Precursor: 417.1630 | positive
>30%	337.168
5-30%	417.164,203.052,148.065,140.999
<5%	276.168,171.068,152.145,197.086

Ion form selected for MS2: [M+Na]+
Neutral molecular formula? C20H27FN2O3S
Major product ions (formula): 337.168 C19H23FN2NaO+
Resolved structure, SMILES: C1C2CC3CC(C2)CC1(CN(C)C(=O)c1cc(F)ccc1NS(C)(=O)=O)C3
Which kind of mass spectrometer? Bruker timsTOF Pro 2
Collision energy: 60 eV
Collision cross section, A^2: 197.8
